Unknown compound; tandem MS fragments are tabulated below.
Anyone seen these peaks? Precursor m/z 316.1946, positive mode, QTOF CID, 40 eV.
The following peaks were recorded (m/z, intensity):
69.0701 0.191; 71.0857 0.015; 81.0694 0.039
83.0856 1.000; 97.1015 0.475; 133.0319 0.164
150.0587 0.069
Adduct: [M+H]+
Formula: C16H29NO3S
Smiles: CCCCC1CCC(C(=O)NCC2CCS(=O)(=O)C2)CC1
Name: 4-butyl-N-[(1,1-dioxo-1lambda6-thiolan-3-yl)methyl]cyclohexane-1-carboxamide
